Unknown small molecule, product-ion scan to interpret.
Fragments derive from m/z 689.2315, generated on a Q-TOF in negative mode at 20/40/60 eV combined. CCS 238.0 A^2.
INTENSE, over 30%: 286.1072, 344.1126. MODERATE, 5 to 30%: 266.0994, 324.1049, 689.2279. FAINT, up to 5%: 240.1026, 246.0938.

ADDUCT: [2M-H]-
NEUTRAL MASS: 345.1188
FRAGMENTS: 324.1049 C16H16F2NO4-, 266.0994 C14H14F2NO2-, 246.0938 C14H13FNO2-
FORMULA: C16H18F3NO4
SMILES: O=C(O)COc1cccc(NC(=O)C2CCCCC2C(F)(F)F)c1
NAME: rac-2-{3-[(1R,2S)-2-(trifluoromethyl)cyclohexaneamido]phenoxy}acetic acid
